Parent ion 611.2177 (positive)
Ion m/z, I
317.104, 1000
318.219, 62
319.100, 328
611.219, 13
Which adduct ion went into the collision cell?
[2M+Na]+
What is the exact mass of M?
294.1135
What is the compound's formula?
C15H19ClN2O2
MS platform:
Bruker timsTOF Pro 2
Energy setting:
20 eV
CCS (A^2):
238.2
